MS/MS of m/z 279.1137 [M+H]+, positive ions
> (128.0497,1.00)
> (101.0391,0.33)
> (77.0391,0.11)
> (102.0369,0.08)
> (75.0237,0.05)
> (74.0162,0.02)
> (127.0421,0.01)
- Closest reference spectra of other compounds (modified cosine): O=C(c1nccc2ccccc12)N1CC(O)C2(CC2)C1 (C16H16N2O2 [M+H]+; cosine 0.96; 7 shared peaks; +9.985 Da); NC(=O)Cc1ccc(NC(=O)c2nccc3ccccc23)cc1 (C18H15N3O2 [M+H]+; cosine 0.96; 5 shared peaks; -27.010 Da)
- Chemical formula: C17H14N2O2
- Formula, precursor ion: C17H15N2O2+
- SMILES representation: Cc1ccc(NC(=O)c2nccc3ccccc23)cc1O
- Which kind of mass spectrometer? Bruker timsTOF Pro 2
- Energy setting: 60 eV
